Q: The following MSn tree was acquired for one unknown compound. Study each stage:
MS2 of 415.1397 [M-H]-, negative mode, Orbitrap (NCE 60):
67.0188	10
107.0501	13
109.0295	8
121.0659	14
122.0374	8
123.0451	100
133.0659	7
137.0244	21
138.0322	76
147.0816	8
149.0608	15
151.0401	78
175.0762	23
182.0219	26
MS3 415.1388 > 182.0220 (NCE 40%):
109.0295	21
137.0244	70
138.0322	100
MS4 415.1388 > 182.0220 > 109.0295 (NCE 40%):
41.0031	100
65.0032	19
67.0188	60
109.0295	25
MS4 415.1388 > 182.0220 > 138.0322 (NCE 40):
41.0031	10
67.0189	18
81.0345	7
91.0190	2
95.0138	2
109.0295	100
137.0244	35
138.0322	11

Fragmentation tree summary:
C22H23O8- -(C14H17O3)-> C8H6O5- -(C2HO3)-> C6H5O2-
C22H23O8- -(C14H17O3)-> C8H6O5- -(CO2)-> C7H6O3-
Question: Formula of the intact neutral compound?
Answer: C22H24O8
Question: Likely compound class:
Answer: Organoheterocyclic compounds > Azaphilones
Question: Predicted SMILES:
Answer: CC=CC1=CC2=C(CO1)C(=O)C(C)(O)C(OC(=O)c1c(O)cc(OC)c(O)c1C)C2
